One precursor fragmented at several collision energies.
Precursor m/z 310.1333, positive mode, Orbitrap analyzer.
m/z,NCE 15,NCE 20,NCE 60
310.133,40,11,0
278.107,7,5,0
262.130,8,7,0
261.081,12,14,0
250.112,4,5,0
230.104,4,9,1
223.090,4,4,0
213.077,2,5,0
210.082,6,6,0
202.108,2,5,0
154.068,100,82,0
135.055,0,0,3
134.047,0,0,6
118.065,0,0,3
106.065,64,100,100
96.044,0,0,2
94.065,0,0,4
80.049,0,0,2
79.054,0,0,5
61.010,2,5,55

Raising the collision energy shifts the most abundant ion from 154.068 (C8H12NS+) to 106.065 (C7H8N+).
adduct	[M+H]+
fragments	261.081 C12H13N4OS+, 154.068 C8H12NS+, 106.065 C7H8N+, 61.010 C2H5S+
formula	C13H19N5O2S
smiles	COCc1nc(NC(=O)C(CCSC)n2cccc2)n[nH]1
